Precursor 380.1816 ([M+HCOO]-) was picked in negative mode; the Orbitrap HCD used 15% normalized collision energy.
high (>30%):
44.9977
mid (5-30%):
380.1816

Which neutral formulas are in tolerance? C12H25F4N3O3 (+0.6 ppm), C17H28ClF2NO (+1.9 ppm), C17H25N3O4 (-3.3 ppm), C13H21N9O2 (+4.7 ppm); 13 CHNOPSFCl formulas within 5 ppm
Anyone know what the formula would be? C17H25N3O4
Which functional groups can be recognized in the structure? amide, alcohol, urea, piperidine, furan
Elucidated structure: O=C(NC1CCC(O)CC1)NC1CCN(C(=O)c2ccco2)CC1
